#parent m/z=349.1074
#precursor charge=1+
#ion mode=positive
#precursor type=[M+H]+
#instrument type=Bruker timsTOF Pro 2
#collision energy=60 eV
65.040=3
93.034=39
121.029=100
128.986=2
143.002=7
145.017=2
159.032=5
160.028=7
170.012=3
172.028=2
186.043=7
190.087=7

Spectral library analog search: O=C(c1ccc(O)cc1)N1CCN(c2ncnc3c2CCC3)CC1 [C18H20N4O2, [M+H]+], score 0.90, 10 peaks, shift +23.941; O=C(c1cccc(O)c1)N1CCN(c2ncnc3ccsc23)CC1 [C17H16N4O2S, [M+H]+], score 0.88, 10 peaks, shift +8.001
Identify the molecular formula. C16H17ClN4O3
Label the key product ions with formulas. 160.028 C5H7ClN3O+, 121.029 C7H5O2+, 93.034 C6H5O+
Propose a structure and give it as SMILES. COc1ncc(Cl)c(N2CCN(C(=O)c3ccc(O)cc3)CC2)n1
